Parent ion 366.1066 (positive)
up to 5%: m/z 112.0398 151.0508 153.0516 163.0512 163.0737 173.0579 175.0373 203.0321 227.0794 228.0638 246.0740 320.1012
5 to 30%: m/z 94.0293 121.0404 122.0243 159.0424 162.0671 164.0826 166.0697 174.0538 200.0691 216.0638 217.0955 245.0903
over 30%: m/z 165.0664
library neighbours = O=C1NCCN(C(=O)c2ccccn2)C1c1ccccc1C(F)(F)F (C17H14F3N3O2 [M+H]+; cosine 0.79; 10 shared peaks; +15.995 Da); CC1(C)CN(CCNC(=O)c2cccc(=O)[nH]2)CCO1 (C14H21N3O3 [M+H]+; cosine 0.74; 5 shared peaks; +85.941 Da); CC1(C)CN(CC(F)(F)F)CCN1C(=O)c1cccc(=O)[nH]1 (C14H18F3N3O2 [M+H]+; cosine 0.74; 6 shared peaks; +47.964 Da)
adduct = [M+H]+
formula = C17H14F3N3O3
fragments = 245.0903 C11H12F3N2O+; 217.0955 C10H12F3N2+; 200.0691 C10H9F3N+; 165.0664 C8H9N2O2+; 94.0293 C5H4NO+
smiles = O=C1NCCN(C(=O)c2ncccc2O)C1c1ccc(C(F)(F)F)cc1
instrument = Bruker timsTOF Pro 2
collision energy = 40 eV
ccs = 179.0
